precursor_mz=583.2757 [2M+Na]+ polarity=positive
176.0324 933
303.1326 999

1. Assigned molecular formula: C14H20N2O4
2. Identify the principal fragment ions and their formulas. 303.1326 C14H20N2NaO4+
3. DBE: 6
4. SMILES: COc1ccnc(C(=O)N(C)C(CC(C)C)C(=O)O)c1
5. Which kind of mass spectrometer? Bruker timsTOF Pro 2
6. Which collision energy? 20/40/60 eV combined
7. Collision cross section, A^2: 242.0
